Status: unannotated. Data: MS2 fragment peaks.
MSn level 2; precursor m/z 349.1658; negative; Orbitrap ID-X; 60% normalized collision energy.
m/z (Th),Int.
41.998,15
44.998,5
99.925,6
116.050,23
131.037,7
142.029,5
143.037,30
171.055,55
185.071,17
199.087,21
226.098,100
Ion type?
[M-H]-
Predicted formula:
C20H22N4O2
Top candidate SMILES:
c1cc(CN2CCN(C(=O)c3c[nH]c4ccccc34)CC2)cnc1OC
Annotated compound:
3-{4-[(6-METHOXYPYRIDIN-3-YL)METHYL]PIPERAZINE-1-CARBONYL}-1H-INDOLE
